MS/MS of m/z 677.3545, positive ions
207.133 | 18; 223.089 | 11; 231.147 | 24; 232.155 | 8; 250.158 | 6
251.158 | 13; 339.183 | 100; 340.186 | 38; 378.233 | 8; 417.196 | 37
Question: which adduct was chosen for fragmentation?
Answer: [2M+H]+
Question: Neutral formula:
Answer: C19H22N4O2
Question: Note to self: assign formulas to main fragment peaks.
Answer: 339.183 C19H23N4O2+
Question: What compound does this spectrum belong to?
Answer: 5-methoxy-3-[1-(5-methyl-1H-pyrazole-4-carbonyl)piperidin-4-yl]-1H-indole
Question: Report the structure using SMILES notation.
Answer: COc1ccc2[nH]cc(C3CCN(C(=O)c4cn[nH]c4C)CC3)c2c1
Question: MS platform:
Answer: Bruker timsTOF Pro 2
Question: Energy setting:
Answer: 40 eV
Question: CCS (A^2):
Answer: 253.6
